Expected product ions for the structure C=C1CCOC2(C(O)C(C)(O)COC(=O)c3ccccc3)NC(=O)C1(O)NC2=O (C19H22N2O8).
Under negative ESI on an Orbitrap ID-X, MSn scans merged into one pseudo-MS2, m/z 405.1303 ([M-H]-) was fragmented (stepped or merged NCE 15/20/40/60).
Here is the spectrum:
Product m/z  norm. int. (%)  ion
41.9983  72  CNO-
50.0034  23  C3N-
96.0453  24  C5H6NO-
98.0246  39  C4H4NO2-
121.0294  77  C7H5O2-
124.0403  53  C6H6NO2-
136.0403  44  C7H6NO2-
137.0355  21  C6H5N2O2-
139.0512  27  C6H7N2O2-
151.0512  22  C7H7N2O2-
154.0508  86  C7H8NO3-
179.0459  23  C8H7N2O3-
184.0611  34  C8H10NO4-
197.0563  86  C8H9N2O4-
209.0562  100  C9H9N2O4-
283.0925  38  C12H15N2O6-
